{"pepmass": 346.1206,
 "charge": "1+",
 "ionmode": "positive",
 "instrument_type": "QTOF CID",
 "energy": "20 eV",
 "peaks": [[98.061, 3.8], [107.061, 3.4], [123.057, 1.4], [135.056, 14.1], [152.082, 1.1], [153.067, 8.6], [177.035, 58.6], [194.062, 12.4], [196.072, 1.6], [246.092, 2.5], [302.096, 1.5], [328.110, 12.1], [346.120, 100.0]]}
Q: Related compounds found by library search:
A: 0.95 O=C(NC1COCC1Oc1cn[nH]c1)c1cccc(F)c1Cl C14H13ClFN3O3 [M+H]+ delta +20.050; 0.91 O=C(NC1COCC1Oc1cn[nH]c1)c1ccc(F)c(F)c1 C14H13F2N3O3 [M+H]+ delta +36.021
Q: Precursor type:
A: [M+H]+
Q: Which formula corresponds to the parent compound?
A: C17H16FN3O4
Q: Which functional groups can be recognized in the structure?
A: amide; benzene ring; furan; pyrazole; aryl fluoride
Q: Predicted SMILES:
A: Cc1c(C(=O)NC2COCC2Oc2cn[nH]c2)oc2ccc(F)cc12
